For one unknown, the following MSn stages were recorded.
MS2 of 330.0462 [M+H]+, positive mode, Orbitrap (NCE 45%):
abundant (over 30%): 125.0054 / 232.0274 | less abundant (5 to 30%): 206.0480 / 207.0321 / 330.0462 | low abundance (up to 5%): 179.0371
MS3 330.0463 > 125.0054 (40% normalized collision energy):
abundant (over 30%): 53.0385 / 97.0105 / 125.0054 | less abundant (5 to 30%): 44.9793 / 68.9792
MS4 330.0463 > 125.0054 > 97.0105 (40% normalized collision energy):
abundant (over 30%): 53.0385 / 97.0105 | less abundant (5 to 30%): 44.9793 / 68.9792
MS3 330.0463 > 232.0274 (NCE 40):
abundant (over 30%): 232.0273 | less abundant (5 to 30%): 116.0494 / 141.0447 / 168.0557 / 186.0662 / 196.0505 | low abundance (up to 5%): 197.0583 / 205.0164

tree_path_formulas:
C16H13ClN3OS+ -(C10H8ClN3)-> C6H5OS+ -(CO)-> C5H5S+
C16H13ClN3OS+ -(C5H6S)-> C11H7ClN3O+
{"formula": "C16H12ClN3OS", "name": "N-[2-(4-chlorophenyl)pyrimidin-5-yl]-3-methylthiophene-2-carboxamide", "smiles": "n1cc(NC(=O)c2sccc2C)cnc1-c1ccc(Cl)cc1"}
